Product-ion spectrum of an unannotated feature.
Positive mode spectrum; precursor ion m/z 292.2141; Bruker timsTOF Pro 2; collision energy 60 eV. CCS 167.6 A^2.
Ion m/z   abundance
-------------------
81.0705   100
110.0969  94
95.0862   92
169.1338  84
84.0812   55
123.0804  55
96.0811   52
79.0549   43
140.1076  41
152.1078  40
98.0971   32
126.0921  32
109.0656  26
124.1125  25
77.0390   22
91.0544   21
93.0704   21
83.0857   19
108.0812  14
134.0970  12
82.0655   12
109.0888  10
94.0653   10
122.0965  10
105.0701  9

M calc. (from [M+H]+): 292.2141 - 1.0073 = 291.2068 Da
10 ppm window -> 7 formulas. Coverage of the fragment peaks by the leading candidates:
C12H26FN5O2 -0.8 ppm, 70%
C13H30N3O2P -2.5 ppm, 70%
C15H25N5O +3.1 ppm, 100%
On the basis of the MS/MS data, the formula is C15H25N5O (+3.1 ppm; 6 rings and double bonds).
Product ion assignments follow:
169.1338 C9H17N2O+, loss of C6H9N3
110.0969 C7H12N+, loss of C8H14N4O
95.0862 C7H11+, loss of C8H15N5O
84.0812 C5H10N+, loss of C10H16N4O; tetrahydropyridinium (piperidine type)
81.0705 C6H9+, loss of C9H17N5O
Compound: NC(=O)CCC1CCCN(Cc2nnc3n2CCCC3)C1; Formula: C15H25N5O
